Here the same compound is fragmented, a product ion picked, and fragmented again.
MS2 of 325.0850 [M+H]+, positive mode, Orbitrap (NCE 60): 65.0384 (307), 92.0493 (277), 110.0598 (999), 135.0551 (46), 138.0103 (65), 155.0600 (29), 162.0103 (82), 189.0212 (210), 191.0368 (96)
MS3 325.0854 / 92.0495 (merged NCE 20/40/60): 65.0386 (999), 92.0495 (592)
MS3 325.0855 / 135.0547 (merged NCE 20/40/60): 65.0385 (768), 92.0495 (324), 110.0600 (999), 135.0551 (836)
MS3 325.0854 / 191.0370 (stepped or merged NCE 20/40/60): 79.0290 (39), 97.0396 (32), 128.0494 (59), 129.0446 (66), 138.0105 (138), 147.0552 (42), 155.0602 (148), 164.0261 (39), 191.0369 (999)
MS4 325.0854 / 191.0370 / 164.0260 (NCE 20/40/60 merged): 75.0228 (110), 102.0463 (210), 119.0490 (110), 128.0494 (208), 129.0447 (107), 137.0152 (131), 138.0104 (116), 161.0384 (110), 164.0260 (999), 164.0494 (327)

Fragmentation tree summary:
C17H14ClN4O+, minus C11H8ClN3O gives C6H6N+
C17H14ClN4O+, minus C10H7ClN2 gives C7H7N2O+
C17H14ClN4O+, minus C7H6N2O gives C10H8ClN2+, minus CHN gives C9H7ClN+
formula: C17H13ClN4O
smiles: O=C(NCc1ccccn1)c1ccnc(-c2ccc(Cl)cc2)n1
